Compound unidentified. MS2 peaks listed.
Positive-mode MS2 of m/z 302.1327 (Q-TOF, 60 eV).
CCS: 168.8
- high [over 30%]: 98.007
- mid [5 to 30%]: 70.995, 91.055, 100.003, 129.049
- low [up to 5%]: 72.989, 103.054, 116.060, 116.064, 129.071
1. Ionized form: [M+H]+
2. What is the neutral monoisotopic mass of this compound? 301.1249
3. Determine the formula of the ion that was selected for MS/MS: C16H20N3OS+
4. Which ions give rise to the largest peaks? 129.049 C5H9N2S+, 98.007 C4H4NS+, 91.055 C7H7+
5. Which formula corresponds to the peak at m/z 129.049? C5H9N2S+
6. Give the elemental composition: C16H19N3OS
7. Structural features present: urea; benzene ring; thiazole
8. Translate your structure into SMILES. c1cccc(C2(CNC(=O)N(C)Cc3cscn3)CC2)c1
